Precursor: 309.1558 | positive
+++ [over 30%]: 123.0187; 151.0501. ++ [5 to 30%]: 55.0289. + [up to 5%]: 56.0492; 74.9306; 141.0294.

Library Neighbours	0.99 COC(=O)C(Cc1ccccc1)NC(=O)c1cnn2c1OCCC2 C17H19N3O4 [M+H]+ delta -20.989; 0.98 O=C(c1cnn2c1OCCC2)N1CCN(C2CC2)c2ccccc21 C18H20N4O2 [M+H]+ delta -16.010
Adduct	[M+H]+
Formula	C14H20N4O4
Smiles	CCOC(=O)N1CCN(C(=O)c2cnn3c2OCCC3)CC1
Instrument	Orbitrap ID-X
Collision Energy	60% (normalized)
